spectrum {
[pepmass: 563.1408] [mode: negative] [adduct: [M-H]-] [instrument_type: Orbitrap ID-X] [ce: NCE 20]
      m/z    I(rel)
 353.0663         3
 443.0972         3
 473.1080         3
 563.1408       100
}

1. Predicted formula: C26H28O14
2. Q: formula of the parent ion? C26H27O14-
3. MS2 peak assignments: 443.0972 C22H19O10-
4. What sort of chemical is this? Flavonoid glycosides
5. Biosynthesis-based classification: Shikimates and Phenylpropanoids / Flavonoids / Flavones
6. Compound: Vicenin-1
7. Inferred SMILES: O=c1cc(-c2ccc(O)cc2)oc2c(C3OC(CO)C(O)C(O)C3O)c(O)c(C3OCC(O)C(O)C3O)c(O)c12
8. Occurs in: Passiflora incarnata, Vicia faba, Vitex polygama, Trigonella foenum-graecum, among others
